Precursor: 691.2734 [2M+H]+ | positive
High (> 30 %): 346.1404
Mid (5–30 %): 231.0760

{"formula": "C17H19N3O5", "precursor_ion": "C34H39N6O10+", "groups": "carboxylic acid, amide, benzene ring, pyrrolidine", "smiles": "C(C)c1nc(COc2ccc(C(=O)N3CCCC3C(=O)O)cc2)no1", "instrument": "Bruker timsTOF Pro 2", "collision_energy": "20 eV", "ccs": "255.4"}
